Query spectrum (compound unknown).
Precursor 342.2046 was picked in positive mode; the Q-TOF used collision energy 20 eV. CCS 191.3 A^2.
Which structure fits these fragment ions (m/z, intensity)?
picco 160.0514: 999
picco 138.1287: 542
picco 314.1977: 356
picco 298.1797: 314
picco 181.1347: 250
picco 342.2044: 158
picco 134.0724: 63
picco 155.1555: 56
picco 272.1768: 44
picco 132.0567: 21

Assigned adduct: [M+H]+. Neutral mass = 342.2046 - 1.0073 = 341.1973 Da.
Against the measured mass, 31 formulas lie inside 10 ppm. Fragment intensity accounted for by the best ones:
C16H27F4NO2 -1.4 ppm, 70%
C19H26F3NO +2.0 ppm, 75%
C17H23N7O +2.7 ppm, 100%
C21H27NO3 -5.2 ppm, 75%
C12H23F4N7 +6.5 ppm, 97%
Most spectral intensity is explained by C17H23N7O; it sits at +2.7 ppm with RDBE 10.
Proposed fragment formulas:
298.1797 C15H20N7+, loss of C2H4O
181.1347 C10H17N2O+, loss of C7H7N5
155.1555 C9H19N2+, loss of C8H5N5O
138.1287 C9H16N+, loss of C8H8N6O
Portions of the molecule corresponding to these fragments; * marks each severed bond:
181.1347 *C(=O)NC1CC(N2CCCCC2)C1
155.1555 *NC1CC(N2CCCCC2)C1
138.1287 *C1CC(N2CCCCC2)C1
The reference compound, Nc1nnnn1-c1cccc(C(=O)NC2CC(N3CCCCC3)C2)c1, has the formula C17H23N7O.
